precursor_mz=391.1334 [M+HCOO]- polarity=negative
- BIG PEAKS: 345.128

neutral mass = 346.1351
formula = C18H22N2O3S
fragments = 345.128 C18H21N2O3S-
smiles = CCC(C(=O)NCCc1ccc(S(N)(=O)=O)cc1)c1ccccc1
instrument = Orbitrap ID-X
collision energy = NCE 15%
